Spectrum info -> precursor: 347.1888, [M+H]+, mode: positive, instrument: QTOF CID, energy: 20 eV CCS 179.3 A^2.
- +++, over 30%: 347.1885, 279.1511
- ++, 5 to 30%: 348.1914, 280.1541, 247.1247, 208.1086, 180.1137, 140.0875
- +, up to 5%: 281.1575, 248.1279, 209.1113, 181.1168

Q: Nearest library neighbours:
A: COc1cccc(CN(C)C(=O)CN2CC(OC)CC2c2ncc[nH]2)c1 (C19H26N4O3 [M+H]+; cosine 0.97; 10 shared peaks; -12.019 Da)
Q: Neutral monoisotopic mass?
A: 346.1805
Q: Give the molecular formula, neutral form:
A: C18H23FN4O2
Q: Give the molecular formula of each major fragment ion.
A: 279.1511 C15H20FN2O2+, 247.1247 C14H16FN2O+, 208.1086 C10H14N3O2+
Q: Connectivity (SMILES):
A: COC1CC(c2ncc[nH]2)N(CC(=O)N(C)Cc2ccccc2F)C1
